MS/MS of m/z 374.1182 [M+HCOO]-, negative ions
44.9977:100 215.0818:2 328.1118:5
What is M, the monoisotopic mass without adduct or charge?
329.1198
Formula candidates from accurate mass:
C17H19N3O2S (+0.6 ppm), C12H22F2NO5P (-1.1 ppm), C11H25Cl2N5S (-2.4 ppm), C22H16FNO (-4.8 ppm); 27 CHNOPSFCl formulas within 5 ppm
Which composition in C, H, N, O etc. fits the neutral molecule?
C17H19N3O2S
Fragment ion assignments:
328.1118 C17H18N3O2S-
Mass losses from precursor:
CH2O2 (formic acid from the adduct) to 328.1118
Please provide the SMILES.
O=C(NCc1cccs1)NCC(O)c1cn(C)c2ccccc12
Which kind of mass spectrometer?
Orbitrap ID-X
Collision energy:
NCE 20
